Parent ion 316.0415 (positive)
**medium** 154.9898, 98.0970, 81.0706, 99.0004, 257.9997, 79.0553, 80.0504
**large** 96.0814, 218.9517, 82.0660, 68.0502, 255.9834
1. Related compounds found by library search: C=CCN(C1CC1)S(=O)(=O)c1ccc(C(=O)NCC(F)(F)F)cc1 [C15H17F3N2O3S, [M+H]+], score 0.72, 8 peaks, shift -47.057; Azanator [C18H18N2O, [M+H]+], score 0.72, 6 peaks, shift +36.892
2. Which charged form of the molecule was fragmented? [M+H]+
3. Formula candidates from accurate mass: C13H14ClNO4S (+3.2 ppm), C14H12F3NS2 (-6.7 ppm), C9H18NO5PS2 (-6.9 ppm), C8H14ClF4NO3S (+7.4 ppm); 74 CHNOPSFCl formulas within 10 ppm
4. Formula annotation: C13H14ClNO4S
5. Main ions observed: 255.9834 C10H7ClNO3S+; 218.9517 C7H4ClO4S+; 96.0814 C6H10N+; 82.0660 C5H8N+; 68.0502 C4H6N+
6. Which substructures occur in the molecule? carboxylic acid, sulfonamide, benzene ring, aryl chloride
7. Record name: 4-chloro-2-[cyclopropyl(prop-2-en-1-yl)sulfamoyl]benzoic acid
8. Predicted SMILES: C=CCN(C1CC1)S(=O)(=O)c1cc(Cl)ccc1C(=O)O
9. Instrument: Bruker timsTOF Pro 2
10. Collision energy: stepped 20/40/60 eV
11. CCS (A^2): 159.8
